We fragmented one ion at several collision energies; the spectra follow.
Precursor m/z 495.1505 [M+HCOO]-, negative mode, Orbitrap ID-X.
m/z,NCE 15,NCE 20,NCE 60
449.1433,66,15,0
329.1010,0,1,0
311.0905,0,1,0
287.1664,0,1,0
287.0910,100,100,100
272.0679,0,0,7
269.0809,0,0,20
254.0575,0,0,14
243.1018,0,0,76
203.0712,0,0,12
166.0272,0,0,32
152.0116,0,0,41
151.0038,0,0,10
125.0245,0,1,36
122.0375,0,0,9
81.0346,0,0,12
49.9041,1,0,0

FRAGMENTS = 449.1433 C22H25O10-, 269.0809 C16H13O4-, 254.0575 C15H10O4-, 243.1018 C15H15O3-, 203.0712 C12H11O3-, 166.0272 C8H6O4-, 125.0245 C6H5O3-, 81.0346 C5H5O-
FORMULA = C22H26O10
NP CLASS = Shikimates and Phenylpropanoids; Flavonoids
SMILES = COc1cc(O)c(C(=O)CCc2ccc(O)cc2)c(OC2OC(CO)C(O)C(O)C2O)c1
NAME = Asebotin
